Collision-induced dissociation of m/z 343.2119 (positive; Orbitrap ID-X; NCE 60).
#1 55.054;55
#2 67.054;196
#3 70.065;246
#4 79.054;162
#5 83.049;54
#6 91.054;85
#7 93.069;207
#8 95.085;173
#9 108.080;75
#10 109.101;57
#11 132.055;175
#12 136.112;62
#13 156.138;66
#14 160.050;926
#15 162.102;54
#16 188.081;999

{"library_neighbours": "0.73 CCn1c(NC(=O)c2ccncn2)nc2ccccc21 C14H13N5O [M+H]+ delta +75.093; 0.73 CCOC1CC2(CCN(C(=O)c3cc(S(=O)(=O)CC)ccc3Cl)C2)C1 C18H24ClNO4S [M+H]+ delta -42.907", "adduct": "[M+H]+", "neutral_mass": "342.2056", "formula": "C19H26N4O2", "diagnostic_ions": "70.065 = pyrrolinium (proline/pyrrolidine immonium)", "groups": "urea, benzene ring, pyrrolidine, pyrazole", "smiles": "CCn1ncc2ccc(NC(=O)N3CCCC3C3CCOCC3)cc21"}
